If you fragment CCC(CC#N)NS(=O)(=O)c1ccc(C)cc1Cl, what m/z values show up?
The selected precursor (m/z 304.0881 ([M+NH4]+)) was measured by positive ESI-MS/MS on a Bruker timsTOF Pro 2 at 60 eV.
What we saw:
77.039/39 (C6H5+), 78.046/33, 89.039/600 (C7H5+), 99.000/373, 113.018/40, 125.016/999 (C7H6Cl+), 141.010/32
Collision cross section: 167.1
